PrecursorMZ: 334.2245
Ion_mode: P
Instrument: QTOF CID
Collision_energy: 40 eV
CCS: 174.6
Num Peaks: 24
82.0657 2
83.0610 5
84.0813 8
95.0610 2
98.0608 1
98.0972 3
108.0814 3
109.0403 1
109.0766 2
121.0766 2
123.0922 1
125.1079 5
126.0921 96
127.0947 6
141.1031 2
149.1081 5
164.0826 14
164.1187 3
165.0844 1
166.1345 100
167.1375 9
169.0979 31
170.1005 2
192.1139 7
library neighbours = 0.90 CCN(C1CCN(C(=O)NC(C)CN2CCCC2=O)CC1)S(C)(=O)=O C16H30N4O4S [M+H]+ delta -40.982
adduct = [M+H]+
candidate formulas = C14H28FN5O3 (-1.2 ppm), C17H27N5O2 (+2.2 ppm), C17H35NOS2 (+3.7 ppm), C14H28F5N3 (-9.3 ppm); 13 CHNOPSFCl formulas within 10 ppm
formula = C17H27N5O2
diagnostic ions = 84.0813 = tetrahydropyridinium (piperidine type)
smiles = C1CCC(=O)N1CC(C)NC(=O)N1CCC(c2cncn2C)CC1
name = 4-(1-methyl-1H-imidazol-5-yl)-N-[1-(2-oxopyrrolidin-1-yl)propan-2-yl]piperidine-1-carboxamide
